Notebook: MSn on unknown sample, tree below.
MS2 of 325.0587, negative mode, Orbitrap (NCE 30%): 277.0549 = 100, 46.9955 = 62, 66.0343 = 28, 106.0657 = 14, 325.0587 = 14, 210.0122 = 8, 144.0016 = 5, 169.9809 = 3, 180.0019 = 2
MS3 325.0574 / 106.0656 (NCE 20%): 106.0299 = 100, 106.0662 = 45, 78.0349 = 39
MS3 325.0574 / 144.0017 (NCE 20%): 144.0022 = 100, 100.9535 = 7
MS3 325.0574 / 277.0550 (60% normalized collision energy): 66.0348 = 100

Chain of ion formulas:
C15H15ClFN2OS-, minus C8H7ClFNOS gives C7H8N-
C15H15ClFN2OS-, minus C9H11NOS gives C6H4ClFN-
C15H15ClFN2OS-, minus CH4S gives C14H11ClFN2O-
Adduct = [M-H]-
Formula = C15H16ClFN2OS
Smiles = CSCCC(C(=O)Nc1ccc(F)c(Cl)c1)n1cccc1
